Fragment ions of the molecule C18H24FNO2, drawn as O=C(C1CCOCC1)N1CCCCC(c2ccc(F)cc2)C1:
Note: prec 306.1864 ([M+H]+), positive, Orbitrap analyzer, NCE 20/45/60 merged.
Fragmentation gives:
43.0177 43
55.0540 36
57.0697 65
67.0540 121
69.0696 28
85.0646 164
91.0540 53
98.0598 21
109.0445 354
113.0595 23
135.0601 91
194.1339 220
220.1134 24
288.1759 60
306.1865 999
